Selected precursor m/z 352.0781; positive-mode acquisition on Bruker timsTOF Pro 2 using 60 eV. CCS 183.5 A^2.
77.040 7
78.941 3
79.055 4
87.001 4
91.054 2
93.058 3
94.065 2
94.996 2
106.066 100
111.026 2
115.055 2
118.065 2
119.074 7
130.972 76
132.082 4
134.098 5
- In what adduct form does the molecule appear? [M+H]+
- What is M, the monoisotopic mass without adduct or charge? 351.0696
- Which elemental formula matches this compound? C17H18ClNO3S
- What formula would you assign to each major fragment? 134.098 C9H12N+, 130.972 C5H4ClS+, 119.074 C8H9N+, 106.066 C7H8N+, 77.040 C6H5+
- Motif-indicating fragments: 77.040 = phenyl
- Annotated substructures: carboxylic acid, amide, benzene ring, thiophene, aryl chloride
- Tentative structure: CC(Cc1ccc(NC(=O)CCc2ccc(Cl)s2)cc1)C(=O)O
